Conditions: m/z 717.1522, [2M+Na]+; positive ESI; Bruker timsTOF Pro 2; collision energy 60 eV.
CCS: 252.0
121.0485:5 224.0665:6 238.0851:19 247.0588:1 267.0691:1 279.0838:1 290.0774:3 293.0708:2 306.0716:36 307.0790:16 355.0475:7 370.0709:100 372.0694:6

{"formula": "C15H16F3NO3S", "rdbe": "7", "groups": "amide, benzene ring, trifluoromethyl", "smiles": "CC(CS(C)=O)NC(=O)C1=Cc2ccccc2OC1C(F)(F)F"}
